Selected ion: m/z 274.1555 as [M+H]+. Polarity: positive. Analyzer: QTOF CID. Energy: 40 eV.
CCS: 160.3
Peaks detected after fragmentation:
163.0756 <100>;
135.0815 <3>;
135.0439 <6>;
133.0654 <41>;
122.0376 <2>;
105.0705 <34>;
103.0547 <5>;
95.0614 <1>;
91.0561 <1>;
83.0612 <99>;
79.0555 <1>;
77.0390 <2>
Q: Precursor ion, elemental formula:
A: C15H20N3O2+
Q: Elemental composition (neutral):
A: C15H19N3O2
Q: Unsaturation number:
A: 8
Q: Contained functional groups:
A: secondary amine; benzene ring; pyrazole
Q: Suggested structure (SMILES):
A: Cn1nccc1CNC(C)(C)c1ccc2c(c1)OCO2
